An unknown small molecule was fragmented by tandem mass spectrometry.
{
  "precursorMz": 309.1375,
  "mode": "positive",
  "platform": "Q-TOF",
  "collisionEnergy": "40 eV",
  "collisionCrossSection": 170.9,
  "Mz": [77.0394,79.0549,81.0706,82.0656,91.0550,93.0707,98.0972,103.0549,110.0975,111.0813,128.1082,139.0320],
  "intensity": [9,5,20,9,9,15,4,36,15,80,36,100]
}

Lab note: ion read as [M+H]+, so M = 309.1375 - 1.0073 = 308.1302 Da.
Of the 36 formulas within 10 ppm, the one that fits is C16H21ClN2O2 (+3.5 ppm, RDBE 7).
Breaking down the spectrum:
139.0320 C8H8Cl+, loss of C8H14N2O2
128.1082 C7H14NO+, loss of C9H8ClNO
111.0813 C7H11O+, loss of C9H11ClN2O
110.0975 C7H12N+, loss of C9H10ClNO2
103.0549 C8H7+, loss of C8H15ClN2O2
93.0707 C7H9+, loss of C9H13ClN2O2
81.0706 C6H9+, loss of C10H13ClN2O2
Here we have 1-[(1S)-1-(4-chlorophenyl)ethyl]-3-{6-oxaspiro[2.5]octan-1-yl}urea, C16H21ClN2O2, whose SMILES is CC(NC(=O)NC1CC12CCOCC2)c1ccc(Cl)cc1.
Can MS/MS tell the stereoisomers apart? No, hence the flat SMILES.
